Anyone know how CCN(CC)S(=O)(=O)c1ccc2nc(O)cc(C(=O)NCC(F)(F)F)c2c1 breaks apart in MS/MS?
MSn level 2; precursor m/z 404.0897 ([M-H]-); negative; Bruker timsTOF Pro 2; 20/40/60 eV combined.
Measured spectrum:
strong (>30%): 279.0808 [C13H15N2O3S-] 404.0888 [C16H17F3N3O4S-]
medium (5-30%): 143.0377 144.0451 206.9996 208.0070 [C9H6NO3S-] 251.0500 [C11H11N2O3S-] 268.0469
weak (<5%): 103.9951 [C3F2NO-] 136.0444 [C4H10NO2S-] 142.0299 [C9H4NO-] 364.0777 [C16H15FN3O4S-]
